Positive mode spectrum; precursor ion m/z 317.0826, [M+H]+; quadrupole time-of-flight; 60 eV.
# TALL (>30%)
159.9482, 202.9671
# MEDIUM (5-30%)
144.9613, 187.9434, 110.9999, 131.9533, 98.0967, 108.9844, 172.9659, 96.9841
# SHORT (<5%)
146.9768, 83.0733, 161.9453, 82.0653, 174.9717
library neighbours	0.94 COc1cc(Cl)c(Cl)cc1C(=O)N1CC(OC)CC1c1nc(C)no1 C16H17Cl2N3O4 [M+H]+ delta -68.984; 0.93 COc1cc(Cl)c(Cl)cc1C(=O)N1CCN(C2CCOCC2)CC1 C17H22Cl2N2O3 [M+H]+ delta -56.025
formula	C14H18Cl2N2O2
rdbe	6
smiles	COc1cc(Cl)c(Cl)cc1C(=O)NC1CC(N(C)C)C1
name	4,5-dichloro-N-[3-(dimethylamino)cyclobutyl]-2-methoxybenzamide
